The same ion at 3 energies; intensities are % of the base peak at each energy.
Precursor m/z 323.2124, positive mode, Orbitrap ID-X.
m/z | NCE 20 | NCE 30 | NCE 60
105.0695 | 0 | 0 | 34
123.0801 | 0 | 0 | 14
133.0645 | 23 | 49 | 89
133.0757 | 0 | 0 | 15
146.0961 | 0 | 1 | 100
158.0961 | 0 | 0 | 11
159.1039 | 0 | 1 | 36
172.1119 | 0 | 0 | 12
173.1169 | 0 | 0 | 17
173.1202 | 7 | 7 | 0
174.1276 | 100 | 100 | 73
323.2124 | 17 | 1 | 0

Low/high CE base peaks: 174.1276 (C12H16N+) / 146.0961 (C10H12N+).
What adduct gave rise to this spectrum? [M+H]+. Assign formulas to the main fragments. 174.1276 C12H16N+, 172.1119 C12H14N+, 159.1039 C11H13N+, 158.0961 C11H12N+, 146.0961 C10H12N+, 133.0645 C9H9O+, 105.0695 C8H9+. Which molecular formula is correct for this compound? C21H26N2O. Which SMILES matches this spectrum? Cc1ccc(C(=O)NCCc2ccc3c(c2)CCCN3C)cc1C.
